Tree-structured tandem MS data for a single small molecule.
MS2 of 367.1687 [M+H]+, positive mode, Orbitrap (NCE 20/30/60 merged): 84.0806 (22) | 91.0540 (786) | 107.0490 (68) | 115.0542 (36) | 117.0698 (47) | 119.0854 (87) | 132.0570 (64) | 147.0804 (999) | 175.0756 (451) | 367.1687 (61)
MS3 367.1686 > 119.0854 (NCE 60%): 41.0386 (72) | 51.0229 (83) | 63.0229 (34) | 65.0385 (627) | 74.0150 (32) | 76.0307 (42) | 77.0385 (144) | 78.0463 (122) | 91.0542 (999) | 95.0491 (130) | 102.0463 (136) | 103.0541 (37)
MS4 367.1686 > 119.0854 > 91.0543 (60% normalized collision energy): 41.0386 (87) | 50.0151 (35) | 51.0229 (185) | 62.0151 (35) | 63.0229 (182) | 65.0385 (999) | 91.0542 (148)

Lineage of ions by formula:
C18H27N2O4S+ -(C9H16N2O4S)-> C9H11+ -(C2H4)-> C7H7+
Provide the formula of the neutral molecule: C18H26N2O4S. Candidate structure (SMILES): CCS(=O)(=O)N1CCC(NC(=O)C2(c3ccccc3OC)CC2)CC1.
